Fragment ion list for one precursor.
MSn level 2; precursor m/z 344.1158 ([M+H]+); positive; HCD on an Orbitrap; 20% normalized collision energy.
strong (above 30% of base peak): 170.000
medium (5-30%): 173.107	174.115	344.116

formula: C18H18ClN3O2
smiles: COc1ncc(C(=O)N2CCN(C3CC3)c3ccccc32)cc1Cl
